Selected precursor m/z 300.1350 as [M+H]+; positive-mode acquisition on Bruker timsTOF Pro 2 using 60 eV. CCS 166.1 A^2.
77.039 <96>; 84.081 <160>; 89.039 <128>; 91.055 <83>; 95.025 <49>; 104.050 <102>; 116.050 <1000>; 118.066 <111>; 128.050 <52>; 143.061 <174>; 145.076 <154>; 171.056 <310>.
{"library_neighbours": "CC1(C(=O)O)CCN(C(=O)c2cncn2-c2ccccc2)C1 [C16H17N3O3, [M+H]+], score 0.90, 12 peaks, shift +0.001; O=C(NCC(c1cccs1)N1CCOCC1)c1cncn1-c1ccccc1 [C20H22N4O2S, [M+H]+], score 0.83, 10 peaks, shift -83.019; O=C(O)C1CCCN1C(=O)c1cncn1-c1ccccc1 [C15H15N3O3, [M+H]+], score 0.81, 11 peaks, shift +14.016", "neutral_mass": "299.1270", "candidate_formulas": "C16H17N3O3 (+2.4 ppm), C10H18N7O2P (+5.9 ppm), C8H22ClN7OS (-6.0 ppm), C12H23ClFNO4 (-7.5 ppm), C9H22FN5OS2 (+9.2 ppm); 31 CHNOPSFCl formulas within 10 ppm", "formula": "C16H17N3O3", "groups": "carboxylic acid, amide, benzene ring, piperidine, imidazole", "smiles": "c1ccccc1-n1cncc1C(=O)N1CCCC(C(=O)O)C1"}
